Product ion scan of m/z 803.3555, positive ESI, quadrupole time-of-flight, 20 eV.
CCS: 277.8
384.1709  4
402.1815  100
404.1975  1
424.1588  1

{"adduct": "[2M+H]+", "formula": "C24H23N3O3", "precursor_ion": "C48H47N6O6+", "smiles": "NC(=O)c1ccc(C(=O)N2CCCC(NC(=O)c3ccc4ccccc4c3)C2)cc1"}
